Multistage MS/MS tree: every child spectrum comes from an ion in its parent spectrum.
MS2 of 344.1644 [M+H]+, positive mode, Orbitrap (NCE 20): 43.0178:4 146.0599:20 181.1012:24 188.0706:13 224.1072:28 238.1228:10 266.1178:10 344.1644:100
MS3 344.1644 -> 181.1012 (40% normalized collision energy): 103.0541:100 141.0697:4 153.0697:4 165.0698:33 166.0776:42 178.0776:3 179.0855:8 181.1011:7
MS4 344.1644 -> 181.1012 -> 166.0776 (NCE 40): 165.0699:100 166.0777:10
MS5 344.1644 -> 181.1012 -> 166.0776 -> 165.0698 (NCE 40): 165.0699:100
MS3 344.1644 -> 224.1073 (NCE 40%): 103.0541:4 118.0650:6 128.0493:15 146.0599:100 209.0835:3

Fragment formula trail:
C23H22NO2+ -(C9H9NO2)-> C14H13+ -(CH3)-> C13H10+ -(H)-> C13H9+
C23H22NO2+ -(C8H8O)-> C15H14NO+
Q: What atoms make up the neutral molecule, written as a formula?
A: C23H21NO2
Q: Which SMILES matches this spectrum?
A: CC(=O)c1cccc(NC(=O)C(C)(c2ccccc2)c2ccccc2)c1
